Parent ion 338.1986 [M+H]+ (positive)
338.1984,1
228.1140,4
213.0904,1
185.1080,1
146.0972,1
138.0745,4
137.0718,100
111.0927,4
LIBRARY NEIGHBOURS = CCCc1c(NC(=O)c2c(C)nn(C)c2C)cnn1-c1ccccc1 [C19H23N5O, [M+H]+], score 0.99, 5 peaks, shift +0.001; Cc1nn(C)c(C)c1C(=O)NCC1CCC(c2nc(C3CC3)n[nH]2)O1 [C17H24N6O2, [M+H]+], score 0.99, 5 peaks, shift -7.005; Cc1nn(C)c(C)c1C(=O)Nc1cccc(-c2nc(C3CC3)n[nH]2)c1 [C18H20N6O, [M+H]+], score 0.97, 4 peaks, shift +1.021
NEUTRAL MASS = 337.1903
CANDIDATE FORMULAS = C18H28ClN3O (-2.3 ppm), C19H23N5O (+3.2 ppm), C13H25F2N5O3 (-3.6 ppm); 21 CHNOPSFCl formulas within 10 ppm
FORMULA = C19H23N5O
FRAGMENTS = 228.1140 C13H14N3O+, 137.0718 C7H9N2O+, 111.0927 C6H11N2+
SMILES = c1(C)c(C(=O)Nc2cnn(-c3cccc(C)c3)c2CC)c(C)nn1C
INSTRUMENT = Bruker timsTOF Pro 2
COLLISION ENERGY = 40 eV
CCS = 189.6
